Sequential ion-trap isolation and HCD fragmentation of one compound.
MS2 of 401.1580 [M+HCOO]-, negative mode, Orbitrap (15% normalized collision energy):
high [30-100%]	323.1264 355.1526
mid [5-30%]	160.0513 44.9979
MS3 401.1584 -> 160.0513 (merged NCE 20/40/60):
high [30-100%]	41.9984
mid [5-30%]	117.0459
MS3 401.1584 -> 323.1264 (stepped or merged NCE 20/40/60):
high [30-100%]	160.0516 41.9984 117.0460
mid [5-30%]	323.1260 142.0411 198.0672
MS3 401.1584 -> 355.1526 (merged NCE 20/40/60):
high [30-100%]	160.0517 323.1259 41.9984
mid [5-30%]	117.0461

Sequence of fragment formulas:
C18H21N6O5- -(C10H15N3O4)-> C8H6N3O-
C18H21N6O5- -(C2H6O3)-> C16H15N6O2-
C18H21N6O5- -(CH2O2)-> C17H19N6O3-
formula: C17H20N6O3
smiles: CCn1c(C2CC(OC)CN2C(=O)c2ccc3nccn3c2)n[nH]c1=O
